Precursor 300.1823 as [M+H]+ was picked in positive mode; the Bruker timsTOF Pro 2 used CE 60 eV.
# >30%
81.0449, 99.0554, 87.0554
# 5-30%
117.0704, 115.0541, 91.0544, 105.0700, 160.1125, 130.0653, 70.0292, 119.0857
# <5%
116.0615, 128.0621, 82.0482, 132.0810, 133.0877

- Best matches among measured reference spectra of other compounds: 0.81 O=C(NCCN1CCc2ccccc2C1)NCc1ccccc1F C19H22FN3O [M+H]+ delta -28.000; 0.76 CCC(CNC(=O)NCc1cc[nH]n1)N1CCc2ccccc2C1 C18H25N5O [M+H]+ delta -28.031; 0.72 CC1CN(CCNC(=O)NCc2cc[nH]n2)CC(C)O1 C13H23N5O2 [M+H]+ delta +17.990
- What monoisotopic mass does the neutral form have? 299.1746
- Molecular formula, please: C16H21N5O
- Detected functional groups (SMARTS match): tertiary amine; urea; benzene ring; pyrazole
- Propose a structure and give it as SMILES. O=C(NCCN1CCc2ccccc2C1)NCc1cc[nH]n1
